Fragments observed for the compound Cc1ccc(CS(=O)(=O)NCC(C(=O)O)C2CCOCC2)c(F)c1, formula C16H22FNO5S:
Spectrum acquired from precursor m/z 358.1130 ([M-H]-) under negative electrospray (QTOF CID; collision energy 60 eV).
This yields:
78.9724 (60.0) = HNO2S-; 106.0655 (100.0) = C7H8N-; 134.0609 (46.0) = C8H8NO-; 172.0977 (3.5) = C8H14NO3-; 182.0284 (7.8) = C8H8NO2S-
Collision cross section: 182.2
